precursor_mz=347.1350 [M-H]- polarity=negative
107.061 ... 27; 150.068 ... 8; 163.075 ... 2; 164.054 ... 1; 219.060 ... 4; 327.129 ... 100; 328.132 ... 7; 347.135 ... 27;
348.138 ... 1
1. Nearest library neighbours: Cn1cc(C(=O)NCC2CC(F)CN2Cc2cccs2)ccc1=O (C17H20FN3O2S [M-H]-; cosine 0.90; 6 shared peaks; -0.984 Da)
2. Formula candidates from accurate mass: C9H23ClF2N8S (-0.1 ppm), C17H21FN4OS (+0.8 ppm), C19H24O4S (+7.9 ppm); 68 CHNOPSFCl formulas within 10 ppm
3. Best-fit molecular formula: C17H21FN4OS
4. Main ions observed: 327.129 C17H19N4OS-, 219.060 C11H11N2OS-, 150.068 C7H8N3O-, 107.061 C6H7N2-
5. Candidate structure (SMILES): Cc1ncc(C(=O)NCC2CC(F)CN2Cc2cccs2)c(C)n1
6. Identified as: N-{[(2S,4S)-4-fluoro-1-[(thiophen-2-yl)methyl]pyrrolidin-2-yl]methyl}-2,4-dimethylpyrimidine-5-carboxamide
7. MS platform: Bruker timsTOF Pro 2
8. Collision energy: stepped 20/40/60 eV
9. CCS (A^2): 197.0
